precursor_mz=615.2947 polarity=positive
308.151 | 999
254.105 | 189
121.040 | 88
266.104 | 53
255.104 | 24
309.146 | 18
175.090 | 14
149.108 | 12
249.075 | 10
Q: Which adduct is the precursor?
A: [2M+H]+
Q: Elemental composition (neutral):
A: C17H17N5O
Q: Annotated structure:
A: c1c(NC(=O)c2ccc(NCC3CC3)nc2)ccc2nc[nH]c12
Q: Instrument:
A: Bruker timsTOF Pro 2
Q: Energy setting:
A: 20/40/60 eV combined
Q: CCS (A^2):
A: 262.4
